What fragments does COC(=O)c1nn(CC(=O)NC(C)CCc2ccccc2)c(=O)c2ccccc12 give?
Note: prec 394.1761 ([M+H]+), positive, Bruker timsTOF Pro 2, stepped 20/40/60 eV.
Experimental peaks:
LARGE (>30%)	130.029	189.067	217.061	245.057
MEDIUM (5-30%)	91.054	102.034	160.040	162.056
